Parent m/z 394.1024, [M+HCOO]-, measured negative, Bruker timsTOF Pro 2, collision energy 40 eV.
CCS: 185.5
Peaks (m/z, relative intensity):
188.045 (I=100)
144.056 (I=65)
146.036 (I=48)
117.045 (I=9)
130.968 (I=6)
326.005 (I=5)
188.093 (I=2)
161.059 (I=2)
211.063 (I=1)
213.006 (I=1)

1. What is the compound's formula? C17H14F3N3O2
2. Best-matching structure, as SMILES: O=c1c2ccncc2ncn1CC(O)Cc1ccccc1C(F)(F)F
